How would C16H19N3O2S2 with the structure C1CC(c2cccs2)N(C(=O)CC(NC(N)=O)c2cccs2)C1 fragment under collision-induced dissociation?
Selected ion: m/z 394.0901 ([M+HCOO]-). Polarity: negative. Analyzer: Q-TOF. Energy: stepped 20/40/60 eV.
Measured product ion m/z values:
mz_array = np.array([82.9966, 148.0782, 153.0135, 160.0760, 194.0604, 273.1321, 348.0833, 394.0889])
intensity_array = np.array([31, 21, 10, 17, 20, 13, 100, 51])
ann = ["C4H3S-", "", "C6H5N2OS-", "", "", "", "C16H18N3O2S2-", ""]
